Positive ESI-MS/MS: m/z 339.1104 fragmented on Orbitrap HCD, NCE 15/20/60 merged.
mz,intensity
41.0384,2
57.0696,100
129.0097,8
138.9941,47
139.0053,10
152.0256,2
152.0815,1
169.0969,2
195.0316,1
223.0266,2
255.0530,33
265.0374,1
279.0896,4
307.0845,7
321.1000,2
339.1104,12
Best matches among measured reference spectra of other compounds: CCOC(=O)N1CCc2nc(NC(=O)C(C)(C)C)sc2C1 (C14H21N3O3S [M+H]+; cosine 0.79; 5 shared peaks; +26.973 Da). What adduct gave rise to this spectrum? [M+H]+. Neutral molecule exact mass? 338.1033. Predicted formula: C16H19ClN2O4. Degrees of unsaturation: 8. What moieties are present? ester; amide; alcohol; methoxy; benzene ring; aryl chloride. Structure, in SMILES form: COC(=O)C1=NN(C(=O)c2cccc(Cl)c2)C(O)(C(C)(C)C)C1.
